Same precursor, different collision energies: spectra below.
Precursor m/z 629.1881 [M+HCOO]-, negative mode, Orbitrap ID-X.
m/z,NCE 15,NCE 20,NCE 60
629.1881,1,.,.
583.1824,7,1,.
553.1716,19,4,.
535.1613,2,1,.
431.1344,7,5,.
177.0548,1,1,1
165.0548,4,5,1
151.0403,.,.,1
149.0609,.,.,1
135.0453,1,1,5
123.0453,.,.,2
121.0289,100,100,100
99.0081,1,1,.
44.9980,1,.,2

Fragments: 553.1716 C29H29O11-, 121.0289 C7H5O2-
Formula: C30H32O12
Np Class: Terpenoids > Monoterpenoids > Pinane monoterpenoids
Smiles: CC12CC3(O)OC(O1)C1(COC(=O)c4ccccc4)C3CC21OC1OC(COC(=O)c2ccccc2)C(O)C(O)C1O
Name: Benzoylpaeoniflorin
Reported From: Paeonia lactiflora, Paeonia emodi and others
